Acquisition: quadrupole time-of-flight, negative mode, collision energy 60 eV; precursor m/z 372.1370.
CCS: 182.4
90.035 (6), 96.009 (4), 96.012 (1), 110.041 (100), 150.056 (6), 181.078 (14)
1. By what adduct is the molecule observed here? [M-H]-
2. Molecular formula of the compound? C19H20FN3O4
3. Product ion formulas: 181.078 C9H10FN2O-, 150.056 C8H8NO2-, 110.041 C6H5FN-, 96.009 C4H2NO2-, 90.035 C6H4N-
4. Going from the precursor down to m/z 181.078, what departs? C10H9NO3
5. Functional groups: amide, imide, benzene ring, aryl fluoride
6. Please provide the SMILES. CN(CC(=O)Nc1cccc(F)c1)C(=O)CN1C(=O)C2CC=CCC2C1=O
7. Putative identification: 2-[2-(1,3-dioxo-2,3,3a,4,7,7a-hexahydro-1H-isoindol-2-yl)-N-methylacetamido]-N-(3-fluorophenyl)acetamide
